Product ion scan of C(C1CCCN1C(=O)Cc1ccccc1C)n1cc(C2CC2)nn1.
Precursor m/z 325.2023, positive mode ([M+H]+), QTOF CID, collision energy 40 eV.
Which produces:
Intense (above 30% of base peak): 84.0816 [C5H10N+]	216.1390 [C14H18NO+]
Moderate (5-30%): 105.0705 [C8H9+]
